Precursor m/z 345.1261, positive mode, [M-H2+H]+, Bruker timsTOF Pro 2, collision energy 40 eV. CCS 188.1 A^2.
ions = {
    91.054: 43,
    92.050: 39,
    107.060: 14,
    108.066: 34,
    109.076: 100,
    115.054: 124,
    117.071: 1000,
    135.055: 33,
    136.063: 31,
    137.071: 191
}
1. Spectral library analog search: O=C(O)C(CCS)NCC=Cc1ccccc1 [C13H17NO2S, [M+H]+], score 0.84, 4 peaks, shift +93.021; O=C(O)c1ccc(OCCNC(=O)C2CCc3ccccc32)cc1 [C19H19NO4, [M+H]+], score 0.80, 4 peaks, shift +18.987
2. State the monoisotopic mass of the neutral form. 346.1351
3. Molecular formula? C18H22N2O3S
4. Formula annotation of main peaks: 137.071 C7H9N2O+, 117.071 C9H9+, 115.054 C9H7+, 109.076 C6H9N2+, 91.054 C7H7+
5. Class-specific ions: 91.054 = benzyl/tropylium
6. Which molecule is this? N-{4-[(2,3-dihydro-1H-inden-1-yl)amino]-2-methoxyphenyl}ethane-1-sulfonamide
7. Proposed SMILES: c1ccc2c(c1)C(Nc1ccc(NS(=O)(=O)CC)c(OC)c1)CC2
